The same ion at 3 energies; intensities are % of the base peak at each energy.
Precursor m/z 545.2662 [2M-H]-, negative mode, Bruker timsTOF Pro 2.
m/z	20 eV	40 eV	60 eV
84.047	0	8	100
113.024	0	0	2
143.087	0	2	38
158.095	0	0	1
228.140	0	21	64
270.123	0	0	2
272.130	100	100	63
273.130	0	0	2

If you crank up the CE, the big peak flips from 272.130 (C16H18NO3-) to 84.047 (C4H6NO-).
Question: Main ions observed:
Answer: 272.130 C16H18NO3-, 228.140 C15H18NO-, 143.087 C11H11-, 84.047 C4H6NO-
Question: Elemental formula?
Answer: C16H19NO3
Question: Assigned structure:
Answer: Cc1ccc2c(c1)C(NC(=O)C1CC1C(=O)O)C(C)C2
